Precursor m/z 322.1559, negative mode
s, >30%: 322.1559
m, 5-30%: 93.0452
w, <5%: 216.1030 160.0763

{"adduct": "[M-H]-", "formula": "C19H21N3O2", "precursor_ion": "C19H20N3O2-", "fragments": "93.0452 C5H5N2-", "smiles": "Cc1ccc(C(=O)N2CCCC(C(=O)Nc3ccncc3)C2)cc1", "instrument": "Orbitrap ID-X", "collision_energy": "NCE 20%"}
